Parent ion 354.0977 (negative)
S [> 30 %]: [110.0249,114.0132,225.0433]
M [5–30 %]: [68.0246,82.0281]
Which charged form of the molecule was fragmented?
[M+HCOO]-
Neutral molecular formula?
C13H16ClN5O2
Inferred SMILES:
OC1(Cn2ccnn2)CCN(C(=O)c2cc(Cl)cn2C)C1
Which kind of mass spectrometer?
Bruker timsTOF Pro 2
Energy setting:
40 eV
CCS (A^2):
177.8
